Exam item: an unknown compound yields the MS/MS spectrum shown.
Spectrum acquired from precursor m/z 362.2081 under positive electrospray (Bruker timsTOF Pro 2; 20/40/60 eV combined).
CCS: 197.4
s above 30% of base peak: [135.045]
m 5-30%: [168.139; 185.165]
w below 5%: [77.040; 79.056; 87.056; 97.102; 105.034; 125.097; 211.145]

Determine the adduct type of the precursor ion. [M+H]+. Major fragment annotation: 211.145 C11H19N2O2+; 185.165 C10H21N2O+; 168.139 C10H18NO+; 135.045 C8H7O2+; 77.040 C6H5+. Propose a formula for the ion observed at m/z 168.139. C10H18NO+. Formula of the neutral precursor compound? C19H27N3O4. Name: N-[2-({[(1,3-dioxaindan-5-yl)methyl]carbamoyl}amino)ethyl]-2-cyclohexylacetamide. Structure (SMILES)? O=C(CC1CCCCC1)NCCNC(=O)NCc1ccc2c(c1)OCO2.
